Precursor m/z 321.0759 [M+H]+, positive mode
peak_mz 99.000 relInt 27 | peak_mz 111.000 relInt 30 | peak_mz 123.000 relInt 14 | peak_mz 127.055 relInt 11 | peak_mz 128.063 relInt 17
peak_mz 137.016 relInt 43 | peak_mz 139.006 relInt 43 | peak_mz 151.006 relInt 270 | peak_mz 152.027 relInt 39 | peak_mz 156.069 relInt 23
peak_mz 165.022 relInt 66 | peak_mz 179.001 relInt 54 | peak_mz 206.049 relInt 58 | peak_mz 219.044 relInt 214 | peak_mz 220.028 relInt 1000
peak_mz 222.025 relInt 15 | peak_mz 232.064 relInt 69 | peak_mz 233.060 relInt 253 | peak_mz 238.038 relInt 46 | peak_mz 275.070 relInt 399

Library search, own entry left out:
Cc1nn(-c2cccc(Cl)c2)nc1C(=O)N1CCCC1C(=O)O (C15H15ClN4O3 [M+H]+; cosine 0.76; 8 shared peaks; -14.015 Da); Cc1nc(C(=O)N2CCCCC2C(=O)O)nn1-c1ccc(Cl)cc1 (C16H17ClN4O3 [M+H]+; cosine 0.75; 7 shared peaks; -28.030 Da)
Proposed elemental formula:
C14H13ClN4O3
Write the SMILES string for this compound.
Cc1nc(C(=O)NC2(C(=O)O)CC2)nn1-c1ccccc1Cl
MS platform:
Bruker timsTOF Pro 2
Which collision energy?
40 eV
CCS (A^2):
173.9
